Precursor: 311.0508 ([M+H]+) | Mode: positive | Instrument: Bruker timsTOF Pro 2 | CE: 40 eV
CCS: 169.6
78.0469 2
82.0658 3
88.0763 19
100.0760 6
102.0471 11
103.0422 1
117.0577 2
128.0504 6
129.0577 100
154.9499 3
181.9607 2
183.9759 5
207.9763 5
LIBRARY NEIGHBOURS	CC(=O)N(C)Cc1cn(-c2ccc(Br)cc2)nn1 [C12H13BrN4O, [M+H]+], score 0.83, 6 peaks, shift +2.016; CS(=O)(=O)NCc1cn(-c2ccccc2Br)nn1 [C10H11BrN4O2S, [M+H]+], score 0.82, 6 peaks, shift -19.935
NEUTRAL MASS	310.0429
FORMULA	C12H15BrN4O
SMILES	CN(CCO)Cc1cn(-c2ccc(Br)cc2)nn1
